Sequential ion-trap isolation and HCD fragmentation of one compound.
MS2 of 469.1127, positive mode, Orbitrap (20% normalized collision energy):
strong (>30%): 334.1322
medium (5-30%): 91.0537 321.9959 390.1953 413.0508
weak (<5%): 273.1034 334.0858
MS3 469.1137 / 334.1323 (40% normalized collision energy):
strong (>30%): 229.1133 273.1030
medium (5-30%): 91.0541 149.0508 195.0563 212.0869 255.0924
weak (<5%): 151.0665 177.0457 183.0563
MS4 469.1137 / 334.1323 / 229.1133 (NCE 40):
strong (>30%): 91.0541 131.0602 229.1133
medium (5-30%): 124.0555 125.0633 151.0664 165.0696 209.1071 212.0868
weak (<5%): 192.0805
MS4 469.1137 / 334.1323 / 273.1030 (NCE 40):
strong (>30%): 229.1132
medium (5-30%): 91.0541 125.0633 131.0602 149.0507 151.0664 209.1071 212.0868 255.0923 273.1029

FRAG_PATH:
C21H27BrFN2O4+, minus C4H8Br gives C17H19FN2O4+, minus C2H5O2 gives C15H14FN2O2+
adduct	[M+H]+
formula	C21H26BrFN2O4
smiles	CC(C)(C)OC(=O)Nc1cc(Br)c(NCC(O)COCc2ccccc2)cc1F
